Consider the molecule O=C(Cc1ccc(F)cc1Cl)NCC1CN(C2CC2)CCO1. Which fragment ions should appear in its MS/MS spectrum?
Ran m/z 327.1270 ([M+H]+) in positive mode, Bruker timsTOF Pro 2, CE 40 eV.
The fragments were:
strong (>30%): 128.108 140.108 143.007
medium (5-30%): 79.055 84.082 112.113 114.092
weak (<5%): 77.039 85.053 86.061 94.066 96.082 98.061 98.097 112.076 122.097
